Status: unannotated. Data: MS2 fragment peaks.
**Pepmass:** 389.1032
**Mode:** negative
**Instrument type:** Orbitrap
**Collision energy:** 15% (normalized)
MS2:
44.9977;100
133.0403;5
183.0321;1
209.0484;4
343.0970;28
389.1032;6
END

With [M+HCOO]- as the ion type, we get M = 389.1032 - 44.9982 = 344.1050.
Formula: C17H17ClN4O2, +2.9 ppm, RDBE 11 (one of 49 candidates at 5 ppm).
Consistent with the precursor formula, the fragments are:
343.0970 C17H16ClN4O2-, loss of formic acid from the adduct (CH2O2)
209.0484 C10H10ClN2O-, loss of C8H8N2O3
133.0403 C7H5N2O-, loss of C11H13ClN2O3
Matched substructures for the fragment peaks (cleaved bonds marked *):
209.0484 *CCNC(=O)NCc1ccc(Cl)cc1
133.0403 *n1cc(-c2ccoc2)cn1
The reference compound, O=C(NCCn1cc(-c2ccoc2)cn1)NCc1ccc(Cl)cc1, has the formula C17H17ClN4O2.
